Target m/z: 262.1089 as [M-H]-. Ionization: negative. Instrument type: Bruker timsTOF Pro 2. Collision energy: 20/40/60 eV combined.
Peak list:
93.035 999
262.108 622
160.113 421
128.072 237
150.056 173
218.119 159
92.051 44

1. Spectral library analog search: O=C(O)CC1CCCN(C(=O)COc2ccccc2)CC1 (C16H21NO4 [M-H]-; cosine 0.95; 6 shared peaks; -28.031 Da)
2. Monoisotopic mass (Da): 263.1158
3. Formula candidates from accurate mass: C14H17NO4 (+1.6 ppm), C15H18FNS (+6.8 ppm), C12H14FN5O (-7.8 ppm); 14 CHNOPSFCl formulas within 10 ppm
4. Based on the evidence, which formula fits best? C14H17NO4
5. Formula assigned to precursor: C14H16NO4-
6. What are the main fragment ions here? 160.113 C11H14N-; 128.072 C6H10NO2-; 93.035 C6H5O-
7. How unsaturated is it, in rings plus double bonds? 7
8. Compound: 1-(2-phenoxyacetyl)piperidine-3-carboxylic acid
9. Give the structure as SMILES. O=C(O)C1CCCN(C(=O)COc2ccccc2)C1
